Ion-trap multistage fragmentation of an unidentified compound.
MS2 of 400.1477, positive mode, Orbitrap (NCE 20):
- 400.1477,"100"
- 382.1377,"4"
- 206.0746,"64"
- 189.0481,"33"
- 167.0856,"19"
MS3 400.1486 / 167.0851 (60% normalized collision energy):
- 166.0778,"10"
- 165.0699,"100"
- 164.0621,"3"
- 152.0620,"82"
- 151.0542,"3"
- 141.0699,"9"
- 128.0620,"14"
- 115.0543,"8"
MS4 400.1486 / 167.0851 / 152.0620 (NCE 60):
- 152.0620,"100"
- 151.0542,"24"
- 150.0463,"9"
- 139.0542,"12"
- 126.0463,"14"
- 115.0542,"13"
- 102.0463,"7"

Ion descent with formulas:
C24H22N3OS+, minus C11H11N3OS gives C13H11+, minus CH3 gives C12H8+
1. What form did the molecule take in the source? [M+H]+
2. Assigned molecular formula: C24H21N3OS
3. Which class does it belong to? Benzene and substituted derivatives / Diphenylmethanes
4. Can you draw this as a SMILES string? C(C(=O)NCCc1csc(-c2ccccn2)n1)(c1ccccc1)c1ccccc1
